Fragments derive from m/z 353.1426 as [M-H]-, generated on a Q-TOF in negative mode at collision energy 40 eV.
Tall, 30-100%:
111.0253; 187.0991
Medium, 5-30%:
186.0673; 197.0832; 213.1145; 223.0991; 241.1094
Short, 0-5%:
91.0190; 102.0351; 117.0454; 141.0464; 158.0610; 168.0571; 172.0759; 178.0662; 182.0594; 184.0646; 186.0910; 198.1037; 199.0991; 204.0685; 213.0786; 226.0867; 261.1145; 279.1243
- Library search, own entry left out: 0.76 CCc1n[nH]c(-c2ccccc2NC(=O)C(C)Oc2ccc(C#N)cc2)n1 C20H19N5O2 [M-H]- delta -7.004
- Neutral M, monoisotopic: 354.1492
- What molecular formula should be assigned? C19H19FN4O2
- Assign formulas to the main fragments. 241.1094 C13H13N4O-, 187.0991 C10H11N4-, 111.0253 C6H4FO-
- Functional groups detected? amide; benzene ring; aryl fluoride
- Assigned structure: CCc1nc(-c2ccccc2NC(=O)C(C)Oc2ccccc2F)n[nH]1
